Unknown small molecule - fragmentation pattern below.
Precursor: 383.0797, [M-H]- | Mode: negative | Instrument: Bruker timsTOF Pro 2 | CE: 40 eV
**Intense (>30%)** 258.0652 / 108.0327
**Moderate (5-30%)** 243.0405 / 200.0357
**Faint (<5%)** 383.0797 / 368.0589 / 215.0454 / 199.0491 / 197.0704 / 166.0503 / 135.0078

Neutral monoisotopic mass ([M-H]-): 383.0797 + 1.0073 = 384.0870 Da
Accurate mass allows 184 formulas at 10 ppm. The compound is C20H17ClN2O4 (-1.8 ppm, 13 rings plus double bonds).
Which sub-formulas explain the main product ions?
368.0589 C19H13ClN2O4-, loss of a methyl radical (CH3)
258.0652 C13H10N2O4-, loss of C7H6Cl
243.0405 C12H7N2O4-, loss of C8H9Cl
108.0327 C5H4N2O-, loss of C15H12ClO3
Result: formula C20H17ClN2O4, SMILES COc1ccc(C(=O)Nc2ccc(=O)n(Cc3ccccc3Cl)c2)c(O)c1
